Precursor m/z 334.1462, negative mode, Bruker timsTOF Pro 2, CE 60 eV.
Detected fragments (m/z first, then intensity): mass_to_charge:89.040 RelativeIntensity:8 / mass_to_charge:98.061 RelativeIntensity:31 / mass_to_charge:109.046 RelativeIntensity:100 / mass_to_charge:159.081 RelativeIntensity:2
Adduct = [M-H]-
Formula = C18H22FNO4
Smiles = O=C(O)C1(C(=O)N2CCC(O)(Cc3ccccc3F)CC2)CCC1
